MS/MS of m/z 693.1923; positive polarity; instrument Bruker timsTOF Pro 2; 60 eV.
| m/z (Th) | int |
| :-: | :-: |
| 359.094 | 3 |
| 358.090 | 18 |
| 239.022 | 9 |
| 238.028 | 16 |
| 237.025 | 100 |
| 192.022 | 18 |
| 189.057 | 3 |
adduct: [2M+Na]+
formula: C17H21NO2S2
smiles: COc1cccc(CS(=O)Cc2csc(C3CCCC3)n2)c1
